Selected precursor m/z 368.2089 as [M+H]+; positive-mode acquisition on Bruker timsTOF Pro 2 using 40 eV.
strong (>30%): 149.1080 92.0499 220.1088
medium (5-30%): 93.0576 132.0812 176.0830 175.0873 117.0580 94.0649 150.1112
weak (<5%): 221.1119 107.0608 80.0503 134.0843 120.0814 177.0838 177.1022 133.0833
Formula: C20H25N5O2
Fragments: 220.1088 C11H14N3O2+; 176.0830 C9H10N3O+; 175.0873 C10H11N2O+; 149.1080 C9H13N2+; 132.0812 C9H10N+; 117.0580 C8H7N+; 93.0576 C6H7N+; 92.0499 C6H6N+
Groups: urea; pyridine; morpholine
Smiles: c1cnc(N2CCOCC2)cc1CNC(=O)N(Cc1ccccn1)C1CC1
